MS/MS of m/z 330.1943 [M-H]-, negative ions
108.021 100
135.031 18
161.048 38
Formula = C17H25N5O2
Fragments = 161.048 C7H5N4O-, 135.031 C5H3N4O-
Groups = amide
Smiles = CC(NC(=O)CCCC1CCCCC1)c1nnc2c(=O)[nH]ccn12
Instrument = Bruker timsTOF Pro 2
Collision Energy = 60 eV
Ccs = 188.3
